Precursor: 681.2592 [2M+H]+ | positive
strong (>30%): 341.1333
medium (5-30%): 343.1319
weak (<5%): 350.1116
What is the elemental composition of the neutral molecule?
C16H21FN2O3S
Precursor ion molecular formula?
C32H43F2N4O6S2+
Which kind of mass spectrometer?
Bruker timsTOF Pro 2
Which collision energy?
40 eV
CCS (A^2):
246.1
